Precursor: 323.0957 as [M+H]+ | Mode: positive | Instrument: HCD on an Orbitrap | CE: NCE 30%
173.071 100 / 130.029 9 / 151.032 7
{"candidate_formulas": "C17H14N4OS (-1.3 ppm), C16H18O5S (+2.9 ppm), C9H13ClF2N8O (+4.8 ppm); 34 CHNOPSFCl formulas within 5 ppm", "formula": "C17H14N4OS", "fragments": "173.071 C10H9N2O+; 151.032 C7H7N2S+; 130.029 C8H4NO+", "rdbe": "13"}
